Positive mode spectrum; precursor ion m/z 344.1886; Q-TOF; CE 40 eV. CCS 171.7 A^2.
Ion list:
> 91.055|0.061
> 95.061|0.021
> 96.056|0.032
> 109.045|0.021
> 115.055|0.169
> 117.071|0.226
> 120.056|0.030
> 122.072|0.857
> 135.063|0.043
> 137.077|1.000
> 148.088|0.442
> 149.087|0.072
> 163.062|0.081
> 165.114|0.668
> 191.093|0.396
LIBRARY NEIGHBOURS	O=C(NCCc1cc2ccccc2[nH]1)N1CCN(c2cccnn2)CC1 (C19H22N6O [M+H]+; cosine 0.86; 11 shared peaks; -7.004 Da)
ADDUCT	[M+H]+
CANDIDATE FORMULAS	C18H22FN5O (+1.4 ppm), C11H30N5O3PS (+1.8 ppm), C10H29N7O2S2 (-3.2 ppm), C16H27FN3O2P (-3.4 ppm), C15H32ClFNO2P (-8.7 ppm); 37 CHNOPSFCl formulas within 10 ppm
FORMULA	C18H22FN5O
DIAGNOSTIC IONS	109.045 = fluorobenzyl
SMILES	Cc1ccc(C(C)NC(=O)N2CCN(c3cccnn3)CC2)cc1F
NAME	N-[(1R)-1-(3-fluoro-4-methylphenyl)ethyl]-4-(pyridazin-3-yl)piperazine-1-carboxamide
